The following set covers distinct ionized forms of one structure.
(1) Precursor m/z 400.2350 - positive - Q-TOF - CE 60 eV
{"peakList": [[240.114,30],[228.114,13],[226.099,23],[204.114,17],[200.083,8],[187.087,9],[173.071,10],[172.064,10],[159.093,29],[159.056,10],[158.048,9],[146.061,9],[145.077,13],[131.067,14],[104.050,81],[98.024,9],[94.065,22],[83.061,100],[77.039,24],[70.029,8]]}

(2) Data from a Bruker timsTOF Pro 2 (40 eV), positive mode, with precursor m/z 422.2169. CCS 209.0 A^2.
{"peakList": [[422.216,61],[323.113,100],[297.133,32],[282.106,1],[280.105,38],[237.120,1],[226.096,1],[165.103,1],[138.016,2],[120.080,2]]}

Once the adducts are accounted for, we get 399.2277 from 400.2350 as [M+H]+, 399.2277 from 422.2169 as [M+Na]+.
Formula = C21H29N5O3
Fragments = from the [M+H]+ precursor, 240.114 C14H14N3O+, 226.099 C13H12N3O+, 159.093 C10H11N2+, 83.061 C4H7N2+, 77.039 C6H5+
Smiles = Cc1c(NC(=O)CCNC(=O)NC2CCCCC2)c(=O)n(-c2ccccc2)n1C
